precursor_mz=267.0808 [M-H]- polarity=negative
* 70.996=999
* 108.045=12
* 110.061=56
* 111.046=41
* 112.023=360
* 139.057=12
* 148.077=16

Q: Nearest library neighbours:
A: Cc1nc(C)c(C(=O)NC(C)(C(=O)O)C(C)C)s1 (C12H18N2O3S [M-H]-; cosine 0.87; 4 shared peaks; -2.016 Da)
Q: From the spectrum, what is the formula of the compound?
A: C12H16N2O3S
Q: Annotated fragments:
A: 112.023 C5H6NS-, 111.046 C6H7O2-, 110.061 C6H8NO-
Q: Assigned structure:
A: Cc1nc(C)c(C(=O)NC2(C(=O)O)CCCC2)s1
Q: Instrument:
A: Bruker timsTOF Pro 2
Q: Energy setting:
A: 40 eV
Q: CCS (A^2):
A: 165.5
